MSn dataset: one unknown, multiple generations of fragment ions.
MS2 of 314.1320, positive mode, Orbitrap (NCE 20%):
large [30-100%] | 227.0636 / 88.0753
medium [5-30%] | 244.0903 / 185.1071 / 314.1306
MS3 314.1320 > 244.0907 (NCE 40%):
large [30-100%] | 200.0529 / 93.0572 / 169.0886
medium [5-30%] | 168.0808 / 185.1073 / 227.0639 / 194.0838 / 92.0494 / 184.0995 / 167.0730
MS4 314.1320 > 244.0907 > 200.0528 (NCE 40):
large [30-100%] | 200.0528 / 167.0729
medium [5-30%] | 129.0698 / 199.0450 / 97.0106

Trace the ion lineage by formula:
C17H20N3OS+ -(C4H6O)-> C13H14N3S+ -(CH4N2)-> C12H10NS+
Which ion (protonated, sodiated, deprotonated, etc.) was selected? [M+H]+
What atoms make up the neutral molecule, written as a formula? C17H19N3OS
Translate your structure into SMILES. CC(C)C(=O)NC(=S)Nc1ccc(Nc2ccccc2)cc1
